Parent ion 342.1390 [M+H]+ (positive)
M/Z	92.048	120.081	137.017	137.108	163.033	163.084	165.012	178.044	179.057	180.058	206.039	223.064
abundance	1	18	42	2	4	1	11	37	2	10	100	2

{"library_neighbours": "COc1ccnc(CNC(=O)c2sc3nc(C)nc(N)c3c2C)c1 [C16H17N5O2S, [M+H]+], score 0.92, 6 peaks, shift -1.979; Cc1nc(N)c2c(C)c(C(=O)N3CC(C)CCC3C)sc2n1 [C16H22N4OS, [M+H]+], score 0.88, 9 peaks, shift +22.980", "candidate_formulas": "C13H22ClF2N3O3 (-0.2 ppm), C17H19N5OS (+2.0 ppm), C18H20N3O2P (+7.1 ppm), C13H22ClF6N (-8.1 ppm), C21H21ClFN (-8.6 ppm); 54 CHNOPSFCl formulas within 10 ppm", "formula": "C17H19N5OS", "precursor_ion": "C17H20N5OS+", "smiles": "CCC(NC(=O)c1sc2nc(C)nc(N)c2c1C)c1ccccn1", "instrument": "Bruker timsTOF Pro 2", "collision_energy": "40 eV", "ccs": "185.7"}
